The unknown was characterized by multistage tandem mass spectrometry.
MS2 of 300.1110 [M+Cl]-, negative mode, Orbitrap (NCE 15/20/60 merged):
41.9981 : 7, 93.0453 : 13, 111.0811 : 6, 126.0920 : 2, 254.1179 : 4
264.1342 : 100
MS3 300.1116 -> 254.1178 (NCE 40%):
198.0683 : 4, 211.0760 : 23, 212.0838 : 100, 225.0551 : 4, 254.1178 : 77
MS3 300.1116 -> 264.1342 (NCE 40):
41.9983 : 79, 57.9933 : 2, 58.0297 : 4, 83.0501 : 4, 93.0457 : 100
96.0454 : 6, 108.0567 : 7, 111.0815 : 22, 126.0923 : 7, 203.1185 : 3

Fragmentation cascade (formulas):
C13H19ClN3O3- -(NO2)-> C13H19ClN2O-
C13H19ClN3O3- -(ClH)-> C13H18N3O3-
Question: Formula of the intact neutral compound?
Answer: C13H19N3O3
Question: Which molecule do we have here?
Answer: pyroxamide
Question: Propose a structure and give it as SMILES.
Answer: O=C(CCCCCCC(=O)Nc1cccnc1)NO
